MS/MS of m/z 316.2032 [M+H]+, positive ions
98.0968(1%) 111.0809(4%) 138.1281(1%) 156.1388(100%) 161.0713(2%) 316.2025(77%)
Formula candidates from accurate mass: C13H28F3N3S (+1.0 ppm), C12H27F2N3O4 (-3.3 ppm), C18H25N3O2 (+4.0 ppm), C13H26ClN7 (+6.7 ppm); 19 CHNOPSFCl formulas within 10 ppm
Give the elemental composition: C18H25N3O2
Any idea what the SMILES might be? CCC1(CO)CCCN(Cc2nc3ccccc3c(=O)n2C)C1
Instrument: Bruker timsTOF Pro 2
Energy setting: 20/40/60 eV combined
Collision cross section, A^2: 176.0
